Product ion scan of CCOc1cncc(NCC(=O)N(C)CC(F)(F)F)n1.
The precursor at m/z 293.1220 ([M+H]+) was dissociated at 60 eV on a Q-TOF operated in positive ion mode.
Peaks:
M/Z	67.0294	69.0451	79.0295	95.0244	96.0318	96.0561	97.0398	106.0402	124.0510
I(rel)	0.222	0.112	0.051	0.454	0.120	0.188	0.067	0.040	1.000
